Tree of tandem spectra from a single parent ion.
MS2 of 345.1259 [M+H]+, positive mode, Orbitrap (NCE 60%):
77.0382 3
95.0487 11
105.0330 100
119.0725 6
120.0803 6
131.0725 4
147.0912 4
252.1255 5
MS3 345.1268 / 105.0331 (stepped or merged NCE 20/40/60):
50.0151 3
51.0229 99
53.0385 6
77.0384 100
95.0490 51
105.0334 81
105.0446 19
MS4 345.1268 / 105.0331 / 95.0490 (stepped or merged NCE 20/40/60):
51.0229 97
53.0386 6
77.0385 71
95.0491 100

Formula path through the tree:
C18H21N2O3S+, minus C11H16N2O2S gives C7H5O+
Formula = C18H20N2O3S
Smiles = CCS(=O)(=O)Nc1ccc2c(c1)CN(C(=O)c1ccccc1)CC2
